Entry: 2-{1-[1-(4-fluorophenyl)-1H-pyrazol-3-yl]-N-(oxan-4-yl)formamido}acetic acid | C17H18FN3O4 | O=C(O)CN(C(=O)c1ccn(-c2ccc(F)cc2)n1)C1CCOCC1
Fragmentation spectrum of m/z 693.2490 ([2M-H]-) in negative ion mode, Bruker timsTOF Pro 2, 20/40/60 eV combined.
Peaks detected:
Short, <5%: 254.110 [C15H13FN3-]
Medium, 5-30%: 161.052 [C9H6FN2-], 218.073 [C11H9FN3O-]
Tall, >30%: 346.121 [C17H17FN3O4-]
CCS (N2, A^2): 250.6
